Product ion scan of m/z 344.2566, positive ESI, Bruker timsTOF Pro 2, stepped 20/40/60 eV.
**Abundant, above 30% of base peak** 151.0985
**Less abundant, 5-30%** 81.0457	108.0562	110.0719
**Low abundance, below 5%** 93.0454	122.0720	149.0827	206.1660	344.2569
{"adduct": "[M+H]+", "neutral_mass": "343.2484", "precursor_ion": "C18H30N7+", "fragments": "151.0985 C7H11N4+; 110.0719 C5H8N3+; 81.0457 C4H5N2+", "formula": "C18H29N7", "rdbe": "8", "groups": "tertiary amine; aniline nitrogen; piperidine; pyrazole; pyrimidine", "smiles": "CN(Cc1nccc(N)n1)CC1CCCN(CC)C1c1cnn(C)c1"}
